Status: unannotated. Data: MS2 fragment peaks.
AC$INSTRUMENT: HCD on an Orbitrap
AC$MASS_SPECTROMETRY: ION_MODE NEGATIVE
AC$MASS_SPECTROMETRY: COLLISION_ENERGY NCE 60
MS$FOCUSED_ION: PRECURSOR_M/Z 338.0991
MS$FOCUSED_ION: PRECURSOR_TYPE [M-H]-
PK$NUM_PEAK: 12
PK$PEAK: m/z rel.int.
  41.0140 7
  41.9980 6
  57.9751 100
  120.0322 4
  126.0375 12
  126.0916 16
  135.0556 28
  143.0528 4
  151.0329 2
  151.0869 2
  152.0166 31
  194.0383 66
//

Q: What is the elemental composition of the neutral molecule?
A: C15H21N3O2S2
Q: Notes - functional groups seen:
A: amide; aniline nitrogen; thiophene
Q: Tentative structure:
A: Cc1sc(NC(=S)NC(=O)C2CCCCC2)c(C(N)=O)c1C
